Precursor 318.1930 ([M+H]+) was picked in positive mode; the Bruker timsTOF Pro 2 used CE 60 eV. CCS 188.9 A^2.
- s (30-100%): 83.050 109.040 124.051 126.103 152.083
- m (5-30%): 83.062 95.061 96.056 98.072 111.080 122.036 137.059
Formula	C16H23N5O2
Smiles	CCc1cc(NC(=O)c2cc(C)nn2C2CCOCC2)n(C)n1
